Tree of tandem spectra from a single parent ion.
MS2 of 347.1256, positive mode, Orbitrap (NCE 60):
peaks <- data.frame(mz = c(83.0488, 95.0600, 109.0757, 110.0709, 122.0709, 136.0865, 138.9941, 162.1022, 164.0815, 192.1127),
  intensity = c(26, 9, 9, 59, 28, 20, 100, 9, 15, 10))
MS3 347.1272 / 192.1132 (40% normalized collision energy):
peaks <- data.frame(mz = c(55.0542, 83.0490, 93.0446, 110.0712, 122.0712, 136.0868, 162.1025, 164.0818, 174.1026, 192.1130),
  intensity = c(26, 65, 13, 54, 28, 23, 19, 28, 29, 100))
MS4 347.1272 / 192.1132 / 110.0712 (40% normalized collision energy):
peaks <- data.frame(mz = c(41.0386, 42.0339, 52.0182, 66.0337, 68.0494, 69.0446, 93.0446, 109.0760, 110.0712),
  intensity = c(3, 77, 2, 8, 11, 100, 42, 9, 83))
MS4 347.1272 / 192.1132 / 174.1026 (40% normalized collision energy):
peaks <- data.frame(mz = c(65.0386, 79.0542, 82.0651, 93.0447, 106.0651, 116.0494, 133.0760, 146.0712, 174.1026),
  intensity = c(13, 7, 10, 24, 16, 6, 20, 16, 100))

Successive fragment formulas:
C17H20ClN4O2+, minus C7H6ClNO gives C10H14N3O+, minus C5H6O gives C5H8N3+
C17H20ClN4O2+, minus C7H6ClNO gives C10H14N3O+, minus H2O gives C10H12N3+
Adduct: [M+H]+. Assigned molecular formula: C17H19ClN4O2. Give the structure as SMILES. O1CCC(NC(=O)c2ccc(Cl)cc2)C(Nc2ccnc(C)n2)C1.
